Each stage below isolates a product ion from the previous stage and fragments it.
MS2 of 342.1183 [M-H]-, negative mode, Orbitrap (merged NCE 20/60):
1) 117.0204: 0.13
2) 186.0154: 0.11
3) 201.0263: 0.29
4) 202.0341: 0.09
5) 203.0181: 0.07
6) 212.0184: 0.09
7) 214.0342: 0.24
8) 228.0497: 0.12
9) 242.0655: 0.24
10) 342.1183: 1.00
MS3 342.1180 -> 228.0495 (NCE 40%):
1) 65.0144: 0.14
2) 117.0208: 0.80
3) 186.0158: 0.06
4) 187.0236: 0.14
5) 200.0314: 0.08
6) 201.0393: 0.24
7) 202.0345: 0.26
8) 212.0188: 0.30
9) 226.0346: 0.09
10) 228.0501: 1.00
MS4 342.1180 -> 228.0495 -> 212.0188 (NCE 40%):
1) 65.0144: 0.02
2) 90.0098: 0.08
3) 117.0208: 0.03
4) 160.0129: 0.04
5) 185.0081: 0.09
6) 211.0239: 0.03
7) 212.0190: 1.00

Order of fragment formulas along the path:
C14H15F3N5O2- -(C6H10O2)-> C8H5F3N5- -(CH4)-> C7HF3N5-
What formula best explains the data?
C14H16F3N5O2
SMILES:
c12nc[nH]c1c(N1CCOC3(CCCOC3)C1)nc(C(F)(F)F)n2
